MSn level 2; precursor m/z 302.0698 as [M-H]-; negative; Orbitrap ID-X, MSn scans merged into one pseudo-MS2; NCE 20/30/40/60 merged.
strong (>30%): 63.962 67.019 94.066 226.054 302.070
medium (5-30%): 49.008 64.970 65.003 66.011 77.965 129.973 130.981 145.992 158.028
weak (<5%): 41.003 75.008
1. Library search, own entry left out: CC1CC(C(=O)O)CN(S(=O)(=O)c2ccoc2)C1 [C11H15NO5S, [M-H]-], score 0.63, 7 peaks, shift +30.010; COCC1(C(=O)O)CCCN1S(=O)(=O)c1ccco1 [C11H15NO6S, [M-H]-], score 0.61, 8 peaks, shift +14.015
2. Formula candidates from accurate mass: C12H18Cl2F3N (+0.8 ppm), C10H19F2NO3S2 (-1.2 ppm), C12H17NO6S (-1.9 ppm), C10H14ClF4N3O (+3.0 ppm), C16H9N5O2 (+4.8 ppm); 21 CHNOPSFCl formulas within 5 ppm
3. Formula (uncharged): C12H17NO6S
4. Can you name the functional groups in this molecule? carboxylic acid, methoxy, sulfonamide, piperidine, furan
5. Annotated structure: COCC1(C(=O)O)CCN(S(=O)(=O)c2ccoc2)CC1
